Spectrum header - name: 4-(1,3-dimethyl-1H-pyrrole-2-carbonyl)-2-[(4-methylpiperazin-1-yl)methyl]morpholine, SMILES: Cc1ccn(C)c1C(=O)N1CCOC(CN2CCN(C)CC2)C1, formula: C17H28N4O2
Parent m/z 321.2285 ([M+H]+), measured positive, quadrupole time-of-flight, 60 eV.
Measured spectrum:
dominant: [122.060]
intermediate: [94.065	77.039	67.054	93.058]
minor: [78.034	70.065	98.084]
Collision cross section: 171.7
